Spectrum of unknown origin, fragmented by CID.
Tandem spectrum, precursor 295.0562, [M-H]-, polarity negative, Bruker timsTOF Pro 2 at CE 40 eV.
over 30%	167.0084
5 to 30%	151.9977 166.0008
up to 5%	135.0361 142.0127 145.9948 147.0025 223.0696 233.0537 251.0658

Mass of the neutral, [M-H]- basis: 295.0562 + 1.0073 = 296.0635 Da
Formula: C13H13FN2O3S, +1.3 ppm, RDBE 8 (one of 60 candidates at 10 ppm).
The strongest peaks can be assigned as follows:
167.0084 C7H4FN2S-, loss of C6H8O3
166.0008 C7H3FN2S-, loss of C6H9O3
151.9977 C7H3FNS-, loss of C6H9NO3
147.0025 C7H3N2S-, loss of C6H9FO3
Substructures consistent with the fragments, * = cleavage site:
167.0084 *Nc1nc2cccc(F)c2s1
166.0008 *Nc1nc2cccc(F)c2s1
151.9977 *c1nc2cccc(F)c2s1
147.0025 *Nc1nc2cccc(*)c2s1
The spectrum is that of 3-[(7-fluoro-1,3-benzothiazol-2-yl)amino]-4-hydroxycyclopentane-1-carboxylic acid, C13H13FN2O3S, SMILES C(=O)(O)C1CC(O)C(Nc2nc3cccc(F)c3s2)C1.
